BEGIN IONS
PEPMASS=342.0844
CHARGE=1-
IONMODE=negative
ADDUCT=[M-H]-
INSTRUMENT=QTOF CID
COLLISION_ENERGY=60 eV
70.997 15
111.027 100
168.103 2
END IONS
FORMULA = C15H21NO4S2
PRECURSOR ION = C15H20NO4S2-
FRAGMENTS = 111.027 C6H7S-
GROUPS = carboxylic acid, sulfonamide, pyrrolidine, thiophene
SMILES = Cc1cc(C)c(S(=O)(=O)N2C(C(=O)O)CC3CCCCC32)s1
NAME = 1-[(3,5-dimethylthiophen-2-yl)sulfonyl]-octahydro-1H-indole-2-carboxylic acid
